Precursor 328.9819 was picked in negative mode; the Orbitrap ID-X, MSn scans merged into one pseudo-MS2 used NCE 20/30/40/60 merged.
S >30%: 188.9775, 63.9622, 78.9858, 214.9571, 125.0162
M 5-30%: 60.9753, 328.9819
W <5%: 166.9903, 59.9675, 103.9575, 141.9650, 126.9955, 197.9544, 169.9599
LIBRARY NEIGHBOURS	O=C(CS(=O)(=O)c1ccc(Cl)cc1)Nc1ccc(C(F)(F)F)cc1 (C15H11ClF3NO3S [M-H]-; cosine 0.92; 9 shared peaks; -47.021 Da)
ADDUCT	[M-H]-
NEUTRAL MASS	329.9900
CANDIDATE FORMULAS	C13H4ClFN6S (+0.3 ppm), C12H11ClN2O3S2 (-2.4 ppm), C20H4ClFO2 (+2.4 ppm), C9H11FO8S2 (+3.8 ppm); 58 CHNOPSFCl formulas within 5 ppm
FORMULA	C12H11ClN2O3S2
SMILES	Cc1csc(NC(=O)CS(=O)(=O)c2ccc(Cl)cc2)n1
NAME	2-[(4-chlorophenyl)sulfonyl]-N-(4-methyl-1,3-thiazol-2-yl)acetamide
